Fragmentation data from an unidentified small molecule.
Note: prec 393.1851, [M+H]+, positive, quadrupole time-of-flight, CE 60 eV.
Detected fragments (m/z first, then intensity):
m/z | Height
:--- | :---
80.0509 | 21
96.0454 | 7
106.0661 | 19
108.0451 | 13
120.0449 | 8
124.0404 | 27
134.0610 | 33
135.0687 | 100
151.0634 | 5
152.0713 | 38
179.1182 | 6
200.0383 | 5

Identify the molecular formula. C20H28N2O4S. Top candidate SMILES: CCN(CC)S(=O)(=O)c1ccc(=O)n(CCCOc2cc(C)ccc2C)c1.
